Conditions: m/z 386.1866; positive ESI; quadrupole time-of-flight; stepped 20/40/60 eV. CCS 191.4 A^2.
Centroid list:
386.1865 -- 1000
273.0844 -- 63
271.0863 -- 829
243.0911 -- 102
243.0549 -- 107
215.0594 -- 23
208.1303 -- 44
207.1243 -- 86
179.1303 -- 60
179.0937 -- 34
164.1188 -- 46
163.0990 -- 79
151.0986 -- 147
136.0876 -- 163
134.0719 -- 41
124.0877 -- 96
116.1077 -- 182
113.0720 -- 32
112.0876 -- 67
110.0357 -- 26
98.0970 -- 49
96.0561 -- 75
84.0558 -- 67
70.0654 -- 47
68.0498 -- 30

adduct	[M+H]+
formula	C16H27N5O4S
smiles	O1C(C)CN(S(=O)(=O)NC2CCCN(c3ccnn3CC)C2=O)CC1C
